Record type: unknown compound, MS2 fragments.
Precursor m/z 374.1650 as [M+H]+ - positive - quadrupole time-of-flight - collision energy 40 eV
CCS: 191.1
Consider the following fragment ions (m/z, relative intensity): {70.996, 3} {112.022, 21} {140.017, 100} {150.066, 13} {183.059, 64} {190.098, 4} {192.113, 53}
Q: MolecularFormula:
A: C18H23N5O2S
Q: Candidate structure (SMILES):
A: Cc1nc(C)c(C(=O)N2CCOC(c3ccnc(N4CCCC4)n3)C2)s1
